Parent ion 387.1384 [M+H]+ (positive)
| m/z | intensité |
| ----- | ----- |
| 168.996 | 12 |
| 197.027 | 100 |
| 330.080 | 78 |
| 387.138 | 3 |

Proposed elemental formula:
C20H22N2O4S
Molecular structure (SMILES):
CCS(=O)(=O)c1ccccc1C(=O)Nc1cc(C(=O)NC2CC2)ccc1C
Library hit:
N-cyclopropyl-3-[2-(ethanesulfonyl)benzamido]-4-methylbenzamide
Which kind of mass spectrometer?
Bruker timsTOF Pro 2
Energy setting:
20 eV
CCS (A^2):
183.8
